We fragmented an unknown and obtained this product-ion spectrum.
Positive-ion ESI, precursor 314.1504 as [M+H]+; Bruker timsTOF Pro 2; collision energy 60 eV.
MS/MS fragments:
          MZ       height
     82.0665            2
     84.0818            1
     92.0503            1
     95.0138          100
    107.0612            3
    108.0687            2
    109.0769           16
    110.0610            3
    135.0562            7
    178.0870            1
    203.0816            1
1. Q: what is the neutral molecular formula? C17H19N3O3
2. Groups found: amide, pyridine, piperidine, furan
3. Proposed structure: Cc1ncccc1NC(=O)C1CCCCN1C(=O)c1ccco1
4. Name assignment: 1-(furan-2-carbonyl)-N-(2-methylpyridin-3-yl)piperidine-2-carboxamide
